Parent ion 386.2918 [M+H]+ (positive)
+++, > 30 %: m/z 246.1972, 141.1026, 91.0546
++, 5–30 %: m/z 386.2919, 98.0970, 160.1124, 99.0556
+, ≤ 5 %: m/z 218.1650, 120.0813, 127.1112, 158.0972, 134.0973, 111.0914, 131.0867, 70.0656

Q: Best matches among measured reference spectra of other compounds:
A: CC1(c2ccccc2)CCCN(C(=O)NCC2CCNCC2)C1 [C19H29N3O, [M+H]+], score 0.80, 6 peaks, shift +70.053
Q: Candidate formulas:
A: C22H35N5O (+0.9 ppm), C22H43NS2 (+2.2 ppm), C20H40N3O2P (-3.3 ppm), C21H40ClN3O (-3.8 ppm); 12 CHNOPSFCl formulas within 10 ppm
Q: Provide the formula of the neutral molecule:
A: C22H35N5O
Q: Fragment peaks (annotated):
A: 246.1972 C15H24N3+, 218.1650 C13H20N3+, 160.1124 C11H14N+, 141.1026 C7H13N2O+, 120.0813 C8H10N+, 99.0556 C4H7N2O+, 98.0970 C6H12N+, 91.0546 C7H7+
Q: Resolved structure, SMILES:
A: CC1CC(NC(=O)N2CCN(C3CCN(Cc4ccccc4)C3)CC2)CCN1
Q: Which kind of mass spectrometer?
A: Bruker timsTOF Pro 2
Q: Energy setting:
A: stepped 20/40/60 eV
Q: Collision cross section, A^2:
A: 193.8
